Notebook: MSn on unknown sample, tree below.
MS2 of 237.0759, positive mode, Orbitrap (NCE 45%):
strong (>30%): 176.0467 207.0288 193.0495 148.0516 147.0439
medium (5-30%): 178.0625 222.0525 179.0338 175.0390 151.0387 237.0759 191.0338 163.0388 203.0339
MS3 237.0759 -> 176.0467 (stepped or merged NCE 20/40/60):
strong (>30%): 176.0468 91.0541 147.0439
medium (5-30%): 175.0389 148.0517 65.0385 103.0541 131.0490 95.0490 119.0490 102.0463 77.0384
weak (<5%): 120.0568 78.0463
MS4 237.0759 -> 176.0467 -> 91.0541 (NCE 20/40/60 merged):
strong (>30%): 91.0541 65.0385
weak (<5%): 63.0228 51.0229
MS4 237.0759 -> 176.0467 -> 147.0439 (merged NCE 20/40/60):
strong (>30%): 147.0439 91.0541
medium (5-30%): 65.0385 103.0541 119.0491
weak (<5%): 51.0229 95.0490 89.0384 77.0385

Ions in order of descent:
C12H13O5+ -(C2H5O2)-> C10H8O3+ -(CHO)-> C9H7O2+
{"adduct": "[M+H]+", "formula": "C12H12O5", "smiles": "COc1cc2ccc(=O)oc2c(OC)c1OC", "name": "Dimethylfraxetin", "reported_from": "Zanthoxylum ailanthoides, Zanthoxylum nitidum and 3 more"}
